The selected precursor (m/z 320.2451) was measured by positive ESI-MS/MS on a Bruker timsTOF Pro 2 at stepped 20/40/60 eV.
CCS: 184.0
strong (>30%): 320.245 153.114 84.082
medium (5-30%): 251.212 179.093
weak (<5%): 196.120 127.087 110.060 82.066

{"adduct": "[M+H]+", "formula": "C17H29N5O", "smiles": "CC(C)C1CCC(NC(=O)N2CCCC(n3cncn3)C2)CC1"}
